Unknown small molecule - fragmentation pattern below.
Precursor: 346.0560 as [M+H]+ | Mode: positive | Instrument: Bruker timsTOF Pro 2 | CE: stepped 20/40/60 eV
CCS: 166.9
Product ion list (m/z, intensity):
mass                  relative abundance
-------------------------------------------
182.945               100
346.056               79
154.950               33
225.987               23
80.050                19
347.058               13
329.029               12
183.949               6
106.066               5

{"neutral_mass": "345.0477", "formula": "C16H16BrN3O", "rdbe": "10", "groups": "amide, secondary amine, benzene ring, pyridine, piperazine, aryl bromide", "smiles": "c1(Br)ccccc1C(=O)N1CCNC(c2cccnc2)C1"}
